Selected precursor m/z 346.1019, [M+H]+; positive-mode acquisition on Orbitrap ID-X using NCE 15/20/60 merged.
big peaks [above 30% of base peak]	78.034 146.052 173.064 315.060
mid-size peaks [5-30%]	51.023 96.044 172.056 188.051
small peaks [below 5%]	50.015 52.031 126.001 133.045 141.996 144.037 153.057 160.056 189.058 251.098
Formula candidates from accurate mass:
C17H16FN3O2S (-0.3 ppm), C8H18F2N7O2PS (-0.6 ppm), C9H18ClF2N7OS (-1.1 ppm); 42 CHNOPSFCl formulas within 5 ppm
Formula:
C17H16FN3O2S
Class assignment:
Organoheterocyclic compounds > Pyrroles > Substituted pyrroles
Substructures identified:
secondary amine, benzene ring, pyridine, aryl fluoride
Suggested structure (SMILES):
CNCc1cc(-c2ccccc2F)n(S(=O)(=O)c2cccnc2)c1
Name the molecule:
Vonoprazan
